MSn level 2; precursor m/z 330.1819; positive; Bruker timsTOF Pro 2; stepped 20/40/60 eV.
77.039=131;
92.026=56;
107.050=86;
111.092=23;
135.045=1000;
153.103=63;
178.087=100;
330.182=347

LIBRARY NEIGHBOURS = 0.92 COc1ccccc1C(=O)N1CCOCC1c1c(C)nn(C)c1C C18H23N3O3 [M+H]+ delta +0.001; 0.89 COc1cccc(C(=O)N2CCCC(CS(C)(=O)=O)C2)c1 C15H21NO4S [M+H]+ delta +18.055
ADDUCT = [M+H]+
FORMULA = C18H23N3O3
RDBE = 9
SMILES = COc1ccc(C(=O)N2CCOCC2c2c(C)nn(C)c2C)cc1
